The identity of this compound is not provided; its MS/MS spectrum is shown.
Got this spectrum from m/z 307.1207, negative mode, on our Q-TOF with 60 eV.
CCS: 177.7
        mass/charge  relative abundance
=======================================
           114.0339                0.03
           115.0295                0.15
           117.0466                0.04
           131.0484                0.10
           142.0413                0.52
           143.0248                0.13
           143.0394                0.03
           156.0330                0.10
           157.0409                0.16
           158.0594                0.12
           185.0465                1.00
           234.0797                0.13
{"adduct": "[M-H]-", "formula": "C17H16N4O2", "groups": "amide; methoxy; benzene ring", "smiles": "COCc1cccc(C(=O)Nc2cccc(-c3nnc[nH]3)c2)c1", "name": "3-(methoxymethyl)-N-[3-(4H-1,2,4-triazol-3-yl)phenyl]benzamide"}
